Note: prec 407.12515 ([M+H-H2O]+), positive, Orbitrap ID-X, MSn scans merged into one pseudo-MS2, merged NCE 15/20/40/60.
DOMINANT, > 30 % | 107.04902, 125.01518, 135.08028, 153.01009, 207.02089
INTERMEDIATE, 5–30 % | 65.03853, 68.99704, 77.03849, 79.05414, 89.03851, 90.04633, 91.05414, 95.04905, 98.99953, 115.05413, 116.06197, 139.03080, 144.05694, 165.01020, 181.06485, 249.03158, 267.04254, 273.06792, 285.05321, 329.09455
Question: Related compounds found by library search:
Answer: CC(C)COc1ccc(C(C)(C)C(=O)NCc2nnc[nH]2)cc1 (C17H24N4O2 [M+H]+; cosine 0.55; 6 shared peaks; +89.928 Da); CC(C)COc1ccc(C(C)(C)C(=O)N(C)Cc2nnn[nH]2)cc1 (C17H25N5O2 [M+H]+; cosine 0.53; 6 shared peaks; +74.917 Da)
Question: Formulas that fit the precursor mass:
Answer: C15H17F5N6O3 (+0.5 ppm), C21H25ClO7 (-1.0 ppm), C14H30ClO10P (+4.5 ppm); 117 CHNOPSFCl formulas within 5 ppm
Question: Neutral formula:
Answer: C21H25ClO7
Question: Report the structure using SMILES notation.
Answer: CCOc1ccc(Cc2cc(C3(O)OC(CO)C(O)C(O)C3O)ccc2Cl)cc1
Question: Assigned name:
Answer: Dapagliflozin impurity
